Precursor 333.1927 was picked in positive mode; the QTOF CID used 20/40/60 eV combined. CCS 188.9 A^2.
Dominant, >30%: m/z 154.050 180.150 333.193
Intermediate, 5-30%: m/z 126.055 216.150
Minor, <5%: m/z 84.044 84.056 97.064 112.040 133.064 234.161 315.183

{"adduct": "[M+H]+", "formula": "C17H24N4O3", "name": "N-[3-(cyclohexylmethyl)-1H-pyrazol-5-yl]-3-(2,5-dioxopyrrolidin-1-yl)propanamide", "smiles": "C(CC(=O)Nc1cc(CC2CCCCC2)n[nH]1)N1C(=O)CCC1=O"}
